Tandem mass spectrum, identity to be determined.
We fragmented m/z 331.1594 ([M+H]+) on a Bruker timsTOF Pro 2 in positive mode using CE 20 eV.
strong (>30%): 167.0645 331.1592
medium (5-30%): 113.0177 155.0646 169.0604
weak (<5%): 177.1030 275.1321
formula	C17H22N4OS
smiles	CCC(=O)Nc1cccc(NC2CCN(c3nccs3)CC2)c1
